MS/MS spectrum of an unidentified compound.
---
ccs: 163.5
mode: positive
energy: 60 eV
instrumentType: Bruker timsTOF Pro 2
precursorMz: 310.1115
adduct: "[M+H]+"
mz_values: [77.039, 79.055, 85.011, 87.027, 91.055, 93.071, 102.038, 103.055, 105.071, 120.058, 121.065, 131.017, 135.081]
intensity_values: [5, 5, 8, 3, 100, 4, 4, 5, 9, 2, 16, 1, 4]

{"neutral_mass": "309.1035", "fragments": "121.065 C8H9O+, 105.071 C8H9+, 103.055 C8H7+, 91.055 C7H7+, 85.011 C4H5S+", "diagnostic_ions": "91.055 = benzyl/tropylium; 77.039 = phenyl", "formula": "C15H19NO4S", "rdbe": "7", "groups": "carboxylic acid, amide, methoxy, thioether, benzene ring", "smiles": "COc1ccccc1CCC(=O)NC1(C(=O)O)CCSC1"}
